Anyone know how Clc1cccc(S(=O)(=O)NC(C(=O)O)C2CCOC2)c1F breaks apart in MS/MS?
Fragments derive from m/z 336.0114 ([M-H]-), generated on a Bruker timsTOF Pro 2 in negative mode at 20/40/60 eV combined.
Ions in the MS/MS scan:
[77.966, 7](NO2S-) [128.991, 75](C6H3ClF-) [142.050, 3](C6H8NO3-) [187.958, 8](C6H3ClNO2S-) [190.957, 6] [192.953, 88](C6H3ClFO2S-) [207.965, 42](C6H4ClFNO2S-) [288.011, 36] [316.005, 3](C12H11ClNO5S-) [336.012, 100](C12H12ClFNO5S-)
Ion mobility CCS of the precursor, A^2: 166.5
